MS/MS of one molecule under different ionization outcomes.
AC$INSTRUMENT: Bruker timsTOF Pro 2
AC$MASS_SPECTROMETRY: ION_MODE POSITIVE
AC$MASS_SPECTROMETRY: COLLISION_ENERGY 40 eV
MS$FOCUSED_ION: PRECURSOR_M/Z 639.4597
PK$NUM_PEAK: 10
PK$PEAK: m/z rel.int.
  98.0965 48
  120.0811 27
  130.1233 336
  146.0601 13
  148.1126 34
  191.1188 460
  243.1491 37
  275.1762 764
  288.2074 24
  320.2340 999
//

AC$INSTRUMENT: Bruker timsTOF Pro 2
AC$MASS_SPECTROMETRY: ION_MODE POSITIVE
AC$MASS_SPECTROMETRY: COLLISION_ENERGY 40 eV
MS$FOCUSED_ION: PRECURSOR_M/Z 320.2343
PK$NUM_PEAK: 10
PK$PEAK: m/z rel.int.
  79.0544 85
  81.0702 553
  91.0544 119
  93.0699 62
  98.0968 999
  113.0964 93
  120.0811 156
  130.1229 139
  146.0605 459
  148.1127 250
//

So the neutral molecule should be 319.2262 from 639.4597 as [2M+H]+, 319.2270 from 320.2343 as [M+H]+.
formula: C18H29N3O2
fragments: from the [M+H]+ precursor, 148.1127 C10H14N+, 146.0605 C9H8NO+, 120.0811 C8H10N+, 98.0968 C6H12N+, 81.0702 C6H9+
name: 1-({4-[(dimethylamino)methyl]phenyl}methyl)-3-(2-methoxycyclohexyl)urea
smiles: COC1CCCCC1NC(=O)NCc1ccc(CN(C)C)cc1
